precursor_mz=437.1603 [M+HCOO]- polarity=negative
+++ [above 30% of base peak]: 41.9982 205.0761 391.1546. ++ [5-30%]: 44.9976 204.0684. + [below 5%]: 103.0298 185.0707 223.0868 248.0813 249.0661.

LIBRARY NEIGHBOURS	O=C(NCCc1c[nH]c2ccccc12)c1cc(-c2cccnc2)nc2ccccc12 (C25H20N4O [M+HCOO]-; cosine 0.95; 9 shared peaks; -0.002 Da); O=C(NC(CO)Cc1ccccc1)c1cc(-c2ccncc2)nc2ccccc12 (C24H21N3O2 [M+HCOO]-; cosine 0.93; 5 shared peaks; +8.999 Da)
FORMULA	C25H20N4O
FRAGMENTS	391.1546 C25H19N4O-; 205.0761 C14H9N2-; 41.9982 CNO-
DIAGNOSTIC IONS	41.9982 = cyanate
RDBE	18
SMILES	n1c(-c2ccncc2)cc(C(=O)NCCc2c[nH]c3ccccc23)c2ccccc12
INSTRUMENT	Orbitrap ID-X, MSn scans merged into one pseudo-MS2
COLLISION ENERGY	NCE 15/20/40/60 merged
